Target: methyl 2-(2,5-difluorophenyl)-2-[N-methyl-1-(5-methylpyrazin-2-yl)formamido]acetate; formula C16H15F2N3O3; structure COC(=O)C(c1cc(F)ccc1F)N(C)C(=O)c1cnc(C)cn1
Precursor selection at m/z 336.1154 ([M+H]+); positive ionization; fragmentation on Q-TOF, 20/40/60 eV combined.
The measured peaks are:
S, 30-100%: 93.0453, 157.0468 | M, 5-30%: 95.0298, 95.0608, 109.0455, 121.0404, 127.0361, 141.0153, 185.0415, 276.0943, 304.0893, 336.1159 | W, 0-5%: 66.0341, 114.0278, 123.0248, 129.0512
CCS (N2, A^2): 166.6
